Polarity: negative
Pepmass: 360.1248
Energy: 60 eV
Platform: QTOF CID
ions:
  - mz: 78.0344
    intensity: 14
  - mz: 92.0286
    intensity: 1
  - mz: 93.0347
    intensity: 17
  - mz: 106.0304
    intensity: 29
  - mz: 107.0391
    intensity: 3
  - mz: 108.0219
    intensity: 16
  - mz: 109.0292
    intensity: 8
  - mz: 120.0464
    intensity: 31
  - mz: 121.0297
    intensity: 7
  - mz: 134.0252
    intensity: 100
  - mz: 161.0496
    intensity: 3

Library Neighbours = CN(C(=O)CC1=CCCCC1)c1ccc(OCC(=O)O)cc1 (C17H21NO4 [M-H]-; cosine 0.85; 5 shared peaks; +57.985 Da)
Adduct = [M-H]-
Formula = C22H19NO4
Fragments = 134.0252 C7H4NO2-; 120.0464 C7H6NO-; 108.0219 C6H4O2-; 106.0304 C6H4NO-; 93.0347 C6H5O-
Rdbe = 14
Groups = amide; benzene ring
Smiles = O=C(Nc1ccc(OCc2ccccc2)cc1)C1COc2ccccc2O1
